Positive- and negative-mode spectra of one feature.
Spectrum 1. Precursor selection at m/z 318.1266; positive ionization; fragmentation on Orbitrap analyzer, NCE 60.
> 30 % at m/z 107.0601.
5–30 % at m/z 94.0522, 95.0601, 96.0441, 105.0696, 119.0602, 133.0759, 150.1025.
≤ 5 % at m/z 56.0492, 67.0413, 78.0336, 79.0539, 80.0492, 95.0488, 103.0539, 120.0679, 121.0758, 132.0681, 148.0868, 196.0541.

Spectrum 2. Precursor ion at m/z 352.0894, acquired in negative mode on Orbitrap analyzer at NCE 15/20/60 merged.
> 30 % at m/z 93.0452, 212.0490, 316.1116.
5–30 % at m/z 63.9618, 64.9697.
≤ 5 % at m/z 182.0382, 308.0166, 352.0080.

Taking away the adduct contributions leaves 317.1193 from 318.1266 as [M+H]+, 317.1200 from 352.0894 as [M+Cl]-.
1. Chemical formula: C16H19N3O2S
2. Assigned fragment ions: from the [M+Cl]- precursor, 316.1116 C16H18N3O2S-; 93.0452 C5H5N2-; 64.9697 HO2S-; 63.9618 O2S-
3. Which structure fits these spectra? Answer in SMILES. O=S(=O)(CCc1ccccc1)NC1CN(c2ccccn2)C1
